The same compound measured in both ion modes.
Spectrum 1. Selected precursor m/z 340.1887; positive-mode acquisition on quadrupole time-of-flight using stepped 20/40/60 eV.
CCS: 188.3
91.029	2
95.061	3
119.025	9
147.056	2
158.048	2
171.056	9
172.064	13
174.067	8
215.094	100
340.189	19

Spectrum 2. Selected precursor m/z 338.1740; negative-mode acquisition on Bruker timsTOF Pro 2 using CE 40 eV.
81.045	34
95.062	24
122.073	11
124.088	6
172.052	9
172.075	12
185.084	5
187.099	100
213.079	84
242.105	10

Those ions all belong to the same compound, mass 339.1814 from 340.1887 as [M+H]+; 339.1813 from 338.1740 as [M-H]-.
1. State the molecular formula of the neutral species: C17H21N7O
2. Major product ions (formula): from the [M-H]- precursor, 213.079 C11H9N4O-; 187.099 C10H11N4-; 122.073 C6H8N3-; 95.062 C5H7N2-; 81.045 C4H5N2-
3. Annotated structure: Cc1cc(C)n(-c2ccc(NC(=O)N(C)Cc3cnn(C)c3)cn2)n1
4. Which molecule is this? 1-[6-(3,5-dimethyl-1H-pyrazol-1-yl)pyridin-3-yl]-3-methyl-3-[(1-methyl-1H-pyrazol-4-yl)methyl]urea
